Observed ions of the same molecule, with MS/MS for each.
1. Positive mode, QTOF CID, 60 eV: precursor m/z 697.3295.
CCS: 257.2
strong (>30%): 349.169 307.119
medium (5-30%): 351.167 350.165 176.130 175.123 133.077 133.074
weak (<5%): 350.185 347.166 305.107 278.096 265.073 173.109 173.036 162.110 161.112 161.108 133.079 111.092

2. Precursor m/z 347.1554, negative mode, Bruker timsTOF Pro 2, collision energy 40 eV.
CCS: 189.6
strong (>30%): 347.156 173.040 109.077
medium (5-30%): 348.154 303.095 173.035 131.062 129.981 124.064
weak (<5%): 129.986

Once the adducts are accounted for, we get 348.1611 from 697.3295 as [2M+H]+, 348.1627 from 347.1554 as [M-H]-.
FORMULA	C17H24N4O2S
FRAGMENTS	from the [M-H]- precursor, 303.095 C14H15N4O2S-; 131.062 C8H7N2-; 109.077 C6H9N2-
SMILES	CC(C)N1Cc2cccc(NS(=O)(=O)c3cn(C(C)C)cn3)c2C1
NAME	1-(propan-2-yl)-N-[2-(propan-2-yl)-2,3-dihydro-1H-isoindol-4-yl]-1H-imidazole-4-sulfonamide
